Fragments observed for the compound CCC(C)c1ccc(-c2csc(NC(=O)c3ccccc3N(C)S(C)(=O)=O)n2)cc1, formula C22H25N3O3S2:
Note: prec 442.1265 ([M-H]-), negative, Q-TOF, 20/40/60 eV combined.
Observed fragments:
    364.150, 100 (C21H22N3OS-)
    442.127, 14 (C22H24N3O3S2-)
    174.068, 8
    231.096, 5 (C13H15N2S-)
    366.150, 3
    230.089, 2
Collision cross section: 214.9
